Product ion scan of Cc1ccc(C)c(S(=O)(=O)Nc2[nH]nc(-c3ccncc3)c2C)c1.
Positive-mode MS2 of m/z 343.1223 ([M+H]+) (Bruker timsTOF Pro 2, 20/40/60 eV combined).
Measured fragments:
m/z 79.0418 (32) m/z 94.0527 (3) m/z 95.0604 (2) m/z 96.0559 (6) m/z 104.0494 (3) m/z 105.0448 (3) m/z 118.0653 (9) m/z 130.0528 (22) m/z 145.0763 (9) m/z 146.0776 (13) m/z 156.0557 (4) m/z 157.0637 (17) m/z 159.0670 (3) m/z 173.0827 (12) m/z 174.0904 (100) m/z 343.1230 (68)
CCS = 185.9
